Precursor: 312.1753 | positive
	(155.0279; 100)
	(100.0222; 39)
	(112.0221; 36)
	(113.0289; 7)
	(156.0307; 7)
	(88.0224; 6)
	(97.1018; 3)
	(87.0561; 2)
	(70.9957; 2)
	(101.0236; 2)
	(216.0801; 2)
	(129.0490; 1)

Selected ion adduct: [M+H]+
Computed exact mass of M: 311.1667
Which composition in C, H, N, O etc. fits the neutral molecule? C15H25N3O2S
Precursor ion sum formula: C15H26N3O2S+
Q: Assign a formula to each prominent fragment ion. 155.0279 C6H7N2OS+, 112.0221 C5H6NS+, 100.0222 C4H6NS+, 97.1018 C7H13+
Structure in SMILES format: Cc1ncc(CNC(=O)NCCOC2CCCCC2C)s1
Name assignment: 3-[(2-methyl-1,3-thiazol-5-yl)methyl]-1-{2-[(2-methylcyclohexyl)oxy]ethyl}urea
MS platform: Bruker timsTOF Pro 2
Energy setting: 40 eV
